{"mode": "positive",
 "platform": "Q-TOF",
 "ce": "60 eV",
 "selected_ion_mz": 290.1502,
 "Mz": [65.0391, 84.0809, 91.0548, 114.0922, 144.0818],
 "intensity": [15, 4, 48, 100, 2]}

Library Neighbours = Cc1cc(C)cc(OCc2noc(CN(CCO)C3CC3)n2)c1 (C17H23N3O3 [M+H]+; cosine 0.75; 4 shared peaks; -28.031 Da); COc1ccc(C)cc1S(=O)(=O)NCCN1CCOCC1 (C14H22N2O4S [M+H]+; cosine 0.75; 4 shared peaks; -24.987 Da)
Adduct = [M+H]+
Formula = C15H19N3O3
Smiles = COc1cccc(-c2noc(CN3CCOCC3C)n2)c1
